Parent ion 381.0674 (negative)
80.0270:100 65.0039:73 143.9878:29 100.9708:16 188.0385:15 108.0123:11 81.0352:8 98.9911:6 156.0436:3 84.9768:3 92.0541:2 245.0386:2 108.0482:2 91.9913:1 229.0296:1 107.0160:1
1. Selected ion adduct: [M-H]-
2. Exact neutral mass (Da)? 382.0754
3. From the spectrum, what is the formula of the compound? C17H19ClN2O4S
4. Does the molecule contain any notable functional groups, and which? amide, sulfonamide, benzene ring, furan, aryl chloride
5. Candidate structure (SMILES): Cc1oc(C(=O)NC2CC2c2cccc(Cl)c2)cc1S(=O)(=O)N(C)C
6. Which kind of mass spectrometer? Bruker timsTOF Pro 2
7. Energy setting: 60 eV
8. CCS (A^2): 202.7
